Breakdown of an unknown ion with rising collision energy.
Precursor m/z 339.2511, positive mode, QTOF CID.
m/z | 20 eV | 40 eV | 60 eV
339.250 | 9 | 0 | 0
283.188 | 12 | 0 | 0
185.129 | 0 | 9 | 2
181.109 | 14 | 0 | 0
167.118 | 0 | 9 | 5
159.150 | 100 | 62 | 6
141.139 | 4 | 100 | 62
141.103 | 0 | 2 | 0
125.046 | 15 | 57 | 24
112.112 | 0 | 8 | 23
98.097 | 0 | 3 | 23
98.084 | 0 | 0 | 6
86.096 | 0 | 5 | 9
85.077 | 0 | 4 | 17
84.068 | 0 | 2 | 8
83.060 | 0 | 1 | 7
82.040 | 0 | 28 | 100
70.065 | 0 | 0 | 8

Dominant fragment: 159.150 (C8H19N2O+) at low energy, 82.040 (C3H4N3+) at high energy.
- What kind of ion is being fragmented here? [M+H]+
- Formula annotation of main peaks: 283.188 C12H23N6O2+, 181.109 C8H13N4O+, 159.150 C8H19N2O+, 141.139 C8H17N2+, 125.046 C4H5N4O+, 112.112 C7H14N+, 98.097 C6H12N+, 85.077 C4H9N2+
- Best-fit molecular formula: C16H30N6O2
- Canonical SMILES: C1CN(C(=O)NCc2ncnn2C(C)(C)C)CCN1CC(C)(C)O
